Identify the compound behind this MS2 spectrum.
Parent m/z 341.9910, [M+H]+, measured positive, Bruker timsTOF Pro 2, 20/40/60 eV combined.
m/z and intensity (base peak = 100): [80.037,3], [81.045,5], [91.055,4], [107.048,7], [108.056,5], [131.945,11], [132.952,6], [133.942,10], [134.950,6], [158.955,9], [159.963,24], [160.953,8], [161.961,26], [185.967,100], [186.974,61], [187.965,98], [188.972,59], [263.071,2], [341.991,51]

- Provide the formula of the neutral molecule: C12H12BrN3O2S
- Assigned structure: Cc1cccc(S(=O)(=O)N2CCn3ncc(Br)c32)c1
